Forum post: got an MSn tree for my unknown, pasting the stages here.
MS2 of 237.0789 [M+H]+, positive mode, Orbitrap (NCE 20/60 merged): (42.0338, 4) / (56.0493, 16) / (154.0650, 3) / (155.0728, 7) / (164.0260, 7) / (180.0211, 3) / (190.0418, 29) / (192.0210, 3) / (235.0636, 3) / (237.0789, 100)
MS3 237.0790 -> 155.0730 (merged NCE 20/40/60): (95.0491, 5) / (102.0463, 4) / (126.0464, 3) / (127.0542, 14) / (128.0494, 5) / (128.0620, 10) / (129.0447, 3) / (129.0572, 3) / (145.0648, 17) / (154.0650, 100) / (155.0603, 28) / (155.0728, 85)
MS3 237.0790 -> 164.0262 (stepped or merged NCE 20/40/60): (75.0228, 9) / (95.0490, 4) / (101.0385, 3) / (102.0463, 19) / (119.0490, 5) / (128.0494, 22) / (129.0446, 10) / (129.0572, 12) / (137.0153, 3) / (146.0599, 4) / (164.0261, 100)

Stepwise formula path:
C12H14ClN2O+ -(CH5ClNO)-> C11H9N+
C12H14ClN2O+ -(C3H7NO)-> C9H7ClN+
{"formula": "C12H13ClN2O", "smiles": "O=C1Nc2cc(Cl)ccc2C12CCNCC2"}
